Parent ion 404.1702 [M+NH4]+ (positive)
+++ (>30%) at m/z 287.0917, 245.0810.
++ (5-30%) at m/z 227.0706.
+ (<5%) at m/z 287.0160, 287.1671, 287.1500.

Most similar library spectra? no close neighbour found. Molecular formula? C21H22O7. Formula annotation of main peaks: 287.0917 C16H15O5+; 245.0810 C14H13O4+; 227.0706 C14H11O3+. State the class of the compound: Coumarins and derivatives / Pyranocoumarins. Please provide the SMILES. c1cc2c(c3oc(=O)ccc13)C(OC(=O)C(C)=CC)C(OC(C)=O)C(C)(C)O2. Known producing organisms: Peucedanum japonicum, Seseli gummiferum, Seseli cuneifolium, Angelica keiskei, among others. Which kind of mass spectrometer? Orbitrap ID-X. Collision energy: 20% (normalized).
